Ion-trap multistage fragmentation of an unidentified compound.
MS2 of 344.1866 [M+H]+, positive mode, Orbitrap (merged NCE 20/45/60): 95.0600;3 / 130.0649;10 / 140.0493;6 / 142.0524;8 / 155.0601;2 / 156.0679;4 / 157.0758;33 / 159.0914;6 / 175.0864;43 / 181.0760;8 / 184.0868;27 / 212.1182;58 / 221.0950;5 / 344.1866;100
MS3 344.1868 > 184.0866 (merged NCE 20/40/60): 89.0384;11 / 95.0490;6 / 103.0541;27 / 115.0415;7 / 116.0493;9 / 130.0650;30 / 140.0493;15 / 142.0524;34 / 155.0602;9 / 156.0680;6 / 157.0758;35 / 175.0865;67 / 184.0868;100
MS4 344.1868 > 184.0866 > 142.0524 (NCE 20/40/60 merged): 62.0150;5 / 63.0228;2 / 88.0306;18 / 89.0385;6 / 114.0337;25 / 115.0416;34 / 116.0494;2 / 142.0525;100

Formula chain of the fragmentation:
C21H22N5+ -(C10H12N2)-> C11H10N3+ -(C2H4N)-> C9H6N2+
Question: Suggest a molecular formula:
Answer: C21H21N5
Question: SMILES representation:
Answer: Cc1nc2ccccc2n1C1CN(c2nc3c(cc2C#N)CCCC3)C1
